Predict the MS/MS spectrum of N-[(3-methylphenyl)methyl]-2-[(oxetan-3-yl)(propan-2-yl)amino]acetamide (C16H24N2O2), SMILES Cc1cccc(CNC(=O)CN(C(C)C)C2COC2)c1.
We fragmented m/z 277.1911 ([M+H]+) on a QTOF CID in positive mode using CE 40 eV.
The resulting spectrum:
77.039 [5.2] <C6H5+>
79.055 [6.8] <C6H7+>
86.060 [14.2] <C4H8NO+>
98.096 [2.2] <C6H12N+>
102.055 [11.6]
105.070 [100.0] <C8H9+>
128.107 [10.1] <C7H14NO+>
144.103 [3.0] <C7H14NO2+>
CCS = 171.8
